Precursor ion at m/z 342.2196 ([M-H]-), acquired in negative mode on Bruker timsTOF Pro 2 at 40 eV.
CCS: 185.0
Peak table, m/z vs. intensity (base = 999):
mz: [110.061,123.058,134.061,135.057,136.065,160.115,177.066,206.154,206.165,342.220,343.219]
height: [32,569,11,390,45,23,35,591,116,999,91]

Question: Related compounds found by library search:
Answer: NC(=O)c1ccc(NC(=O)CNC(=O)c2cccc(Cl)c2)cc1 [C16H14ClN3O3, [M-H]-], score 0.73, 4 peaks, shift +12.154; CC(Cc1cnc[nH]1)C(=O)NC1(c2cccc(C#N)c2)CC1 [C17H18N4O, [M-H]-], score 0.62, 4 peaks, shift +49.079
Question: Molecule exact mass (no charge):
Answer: 343.2260
Question: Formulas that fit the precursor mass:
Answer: C20H29N3O2 (+2.6 ppm), C10H27F2N9O2 (+3.8 ppm), C18H28F3N3 (+9.7 ppm); 20 CHNOPSFCl formulas within 10 ppm
Question: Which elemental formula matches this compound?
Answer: C20H29N3O2
Question: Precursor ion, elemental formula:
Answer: C20H28N3O2-
Question: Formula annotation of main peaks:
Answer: 206.154 C13H20NO-; 177.066 C9H9N2O2-; 136.065 C7H8N2O-; 135.057 C7H7N2O-; 123.058 C6H7N2O-
Question: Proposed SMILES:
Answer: Cc1nc(=O)[nH]c(C)c1CCC(=O)NCC1C2CC3CC(C2)CC1C3
